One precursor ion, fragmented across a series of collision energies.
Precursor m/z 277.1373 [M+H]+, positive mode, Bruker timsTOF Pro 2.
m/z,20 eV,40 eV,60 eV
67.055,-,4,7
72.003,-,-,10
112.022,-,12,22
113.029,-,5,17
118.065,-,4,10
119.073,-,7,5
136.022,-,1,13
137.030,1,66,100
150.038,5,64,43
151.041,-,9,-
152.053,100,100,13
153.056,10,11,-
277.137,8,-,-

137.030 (C7H7NS+) becomes the base peak at high energy, while 152.053 (C8H10NS+) holds that role at low energy.
Interpreted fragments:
152.053 C8H10NS+; 150.038 C8H8NS+; 137.030 C7H7NS+; 136.022 C7H6NS+; 118.065 C8H8N+; 113.029 C5H7NS+; 112.022 C5H6NS+
Deduce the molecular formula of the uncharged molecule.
C15H20N2OS
What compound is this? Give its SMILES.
Cc1csc(C(NC(=O)CC2C=CCC2)C2CC2)n1
Name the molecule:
2-(cyclopent-2-en-1-yl)-N-[cyclopropyl(4-methyl-1,3-thiazol-2-yl)methyl]acetamide
